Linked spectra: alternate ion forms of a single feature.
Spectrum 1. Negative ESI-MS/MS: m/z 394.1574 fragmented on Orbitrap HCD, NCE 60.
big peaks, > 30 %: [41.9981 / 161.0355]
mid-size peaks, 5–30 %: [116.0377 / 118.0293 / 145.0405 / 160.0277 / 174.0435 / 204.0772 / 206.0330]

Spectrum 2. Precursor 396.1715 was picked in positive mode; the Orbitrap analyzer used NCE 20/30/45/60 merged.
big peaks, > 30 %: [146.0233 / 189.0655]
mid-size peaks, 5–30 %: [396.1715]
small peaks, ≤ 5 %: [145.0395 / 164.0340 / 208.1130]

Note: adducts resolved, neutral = 395.1647 from 394.1574 as [M-H]-, 395.1642 from 396.1715 as [M+H]+.
1. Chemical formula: C22H22FN3O3
2. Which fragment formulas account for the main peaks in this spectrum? from the [M+H]+ precursor, 189.0655 C10H9N2O2+; 146.0233 C8H4NO2+
3. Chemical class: Organooxygen compounds / Carbonyl compounds
4. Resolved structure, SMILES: O=C(c1ccc(F)cc1)C1CCN(CCn2c(=O)[nH]c3ccccc3c2=O)CC1
5. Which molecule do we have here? Ketanserin
